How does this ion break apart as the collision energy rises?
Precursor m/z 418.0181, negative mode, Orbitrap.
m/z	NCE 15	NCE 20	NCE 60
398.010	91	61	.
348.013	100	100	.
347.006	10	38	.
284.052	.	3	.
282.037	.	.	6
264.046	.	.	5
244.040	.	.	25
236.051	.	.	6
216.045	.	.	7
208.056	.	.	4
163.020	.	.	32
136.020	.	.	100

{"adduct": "[M-H]-", "fragments": "398.010 C17H8F4NO4S-; 163.020 C9H4FO2-; 136.020 C7H3FNO-", "formula": "C17H10F5NO4S", "smiles": "N#Cc1cc(F)cc(Oc2ccc(S(=O)(=O)C(F)F)c3c2CC(F)(F)C3O)c1", "name": "(Rac)-PT2399"}
